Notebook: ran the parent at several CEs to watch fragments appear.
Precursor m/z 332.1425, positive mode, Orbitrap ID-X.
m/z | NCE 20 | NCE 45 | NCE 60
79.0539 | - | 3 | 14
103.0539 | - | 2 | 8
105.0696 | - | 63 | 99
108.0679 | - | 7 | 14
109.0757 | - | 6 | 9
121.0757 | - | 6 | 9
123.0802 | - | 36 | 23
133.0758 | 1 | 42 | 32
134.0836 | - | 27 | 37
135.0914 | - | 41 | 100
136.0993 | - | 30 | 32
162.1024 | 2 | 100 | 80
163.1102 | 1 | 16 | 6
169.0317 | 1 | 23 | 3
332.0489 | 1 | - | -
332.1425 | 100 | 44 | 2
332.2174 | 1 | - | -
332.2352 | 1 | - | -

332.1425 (C17H22N3O2S+) dominates at low energy and 135.0914 (C8H11N2+) at high energy.
ADDUCT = [M+H]+
FORMULA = C17H21N3O2S
SMILES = Cc1ccc(C)c(S(=O)(=O)N2CCn3nc4c(c3C2)CCC4)c1
